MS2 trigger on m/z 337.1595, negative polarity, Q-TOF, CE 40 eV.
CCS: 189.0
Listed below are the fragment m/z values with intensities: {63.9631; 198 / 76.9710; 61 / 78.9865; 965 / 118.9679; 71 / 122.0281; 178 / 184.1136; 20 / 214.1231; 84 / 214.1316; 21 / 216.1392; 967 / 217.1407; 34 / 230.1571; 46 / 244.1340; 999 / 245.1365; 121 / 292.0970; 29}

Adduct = [M-H]-
Formula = C17H26N2O3S
Smiles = CN(C)S(=O)(=O)CC(=O)NCC1CCC(c2ccccc2)CC1
Name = 2-(dimethylsulfamoyl)-N-[(4-phenylcyclohexyl)methyl]acetamide
